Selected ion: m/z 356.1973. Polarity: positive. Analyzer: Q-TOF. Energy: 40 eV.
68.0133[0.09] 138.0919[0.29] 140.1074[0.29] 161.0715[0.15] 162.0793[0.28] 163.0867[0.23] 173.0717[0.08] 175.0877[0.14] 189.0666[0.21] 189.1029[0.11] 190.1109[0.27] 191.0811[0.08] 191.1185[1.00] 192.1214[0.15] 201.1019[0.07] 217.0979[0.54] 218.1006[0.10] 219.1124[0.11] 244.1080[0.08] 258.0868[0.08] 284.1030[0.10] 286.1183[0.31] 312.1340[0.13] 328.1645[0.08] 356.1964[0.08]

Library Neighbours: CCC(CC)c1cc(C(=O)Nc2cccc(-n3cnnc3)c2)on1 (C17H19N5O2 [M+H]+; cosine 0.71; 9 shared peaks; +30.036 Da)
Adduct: [M+H]+
Formula: C20H25N3O3
Fragments: 286.1183 C15H16N3O3+, 217.0979 C12H13N2O2+, 191.1185 C11H15N2O+, 190.1109 C11H14N2O+, 163.0867 C9H11N2O+, 162.0793 C9H10N2O+, 140.1074 C8H14NO+, 138.0919 C8H12NO+
Rdbe: 10
Smiles: CCC(CC)c1cc(C(=O)Nc2ccc3c(c2)CCC(=O)N3CC)on1
